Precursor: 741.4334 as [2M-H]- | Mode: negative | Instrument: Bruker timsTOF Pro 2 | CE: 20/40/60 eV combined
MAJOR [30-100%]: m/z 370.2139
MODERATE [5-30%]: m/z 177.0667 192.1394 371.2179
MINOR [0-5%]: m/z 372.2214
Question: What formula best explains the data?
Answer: C21H29N3O3
Question: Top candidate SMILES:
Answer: CCc1ccc(C2CCCCCN2C(=O)CCc2c(C)nc(C)[nH]c2=O)o1
